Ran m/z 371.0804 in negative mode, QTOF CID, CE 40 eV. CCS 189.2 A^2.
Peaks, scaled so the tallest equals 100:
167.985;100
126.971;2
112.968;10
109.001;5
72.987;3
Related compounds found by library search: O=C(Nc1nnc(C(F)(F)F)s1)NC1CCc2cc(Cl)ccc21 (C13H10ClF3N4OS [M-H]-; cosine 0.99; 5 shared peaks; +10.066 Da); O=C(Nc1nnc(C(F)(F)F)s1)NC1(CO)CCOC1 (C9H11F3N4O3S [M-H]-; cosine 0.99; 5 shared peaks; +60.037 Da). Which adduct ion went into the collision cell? [M-H]-. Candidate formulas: C17H19ClF2N2OS (+0.6 ppm), C15H15F3N4O2S (+2.4 ppm), C16H18ClFN2O5 (-3.1 ppm), C11H22Cl2N6O2S (-6.8 ppm), C14H23ClF2N2OS2 (-8.5 ppm); 156 CHNOPSFCl formulas within 10 ppm. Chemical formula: C15H15F3N4O2S. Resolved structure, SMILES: O(C)c1ccc(C(NC(=O)Nc2nnc(C(F)(F)F)s2)C2CC2)cc1.
